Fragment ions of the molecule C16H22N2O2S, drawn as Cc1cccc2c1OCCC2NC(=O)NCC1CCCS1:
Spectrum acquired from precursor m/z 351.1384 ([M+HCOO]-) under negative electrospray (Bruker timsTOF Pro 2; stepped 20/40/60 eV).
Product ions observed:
[{106.0415, 0.05} "C7H6O-";{107.0493, 0.43} "C7H7O-";{116.0532, 0.51} "C5H10NS-";{132.0448, 0.13} "C8H6NO-";{134.0625, 0.05};{142.0329, 0.06} "C6H8NOS-";{162.0918, 1.00} "C10H12NO-";{305.1316, 0.88} "C16H21N2O2S-"]
